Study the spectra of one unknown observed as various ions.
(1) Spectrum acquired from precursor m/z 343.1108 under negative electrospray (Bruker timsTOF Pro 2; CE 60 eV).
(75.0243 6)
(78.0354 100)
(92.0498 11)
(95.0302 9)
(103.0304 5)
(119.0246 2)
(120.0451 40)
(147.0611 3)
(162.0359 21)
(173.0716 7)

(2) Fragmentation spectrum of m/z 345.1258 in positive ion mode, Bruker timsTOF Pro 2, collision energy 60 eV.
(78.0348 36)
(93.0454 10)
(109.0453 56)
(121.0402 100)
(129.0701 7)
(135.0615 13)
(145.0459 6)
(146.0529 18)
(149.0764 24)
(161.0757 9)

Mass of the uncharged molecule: 344.1181 from 343.1108 as [M-H]-; 344.1185 from 345.1258 as [M+H]+.
1. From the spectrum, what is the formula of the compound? C18H17FN2O4
2. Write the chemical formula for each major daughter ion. from the [M-H]- precursor, 173.0716 C10H9N2O-, 162.0359 C9H5FNO-, 95.0302 C6H4F-, 92.0498 C6H6N-, 78.0354 C5H4N-
3. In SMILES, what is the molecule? O=C(NC1(c2cccc(F)c2)CCOCC1)c1ccnc(C(=O)O)c1
